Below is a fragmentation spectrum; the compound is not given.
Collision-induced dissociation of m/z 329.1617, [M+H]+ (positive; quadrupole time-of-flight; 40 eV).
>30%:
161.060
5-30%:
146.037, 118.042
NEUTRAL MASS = 328.1535
PRECURSOR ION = C17H21N4O3+
FRAGMENTS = 161.060 C10H9O2+; 118.042 C6H4N3+
FORMULA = C17H20N4O3
RDBE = 10
GROUPS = methoxy; tertiary amine; benzene ring; morpholine; furan
SMILES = COc1ccc2oc(CN3CCOC(c4nncn4C)C3)cc2c1
NAME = 4-[(5-methoxy-1-benzofuran-2-yl)methyl]-2-(4-methyl-4H-1,2,4-triazol-3-yl)morpholine
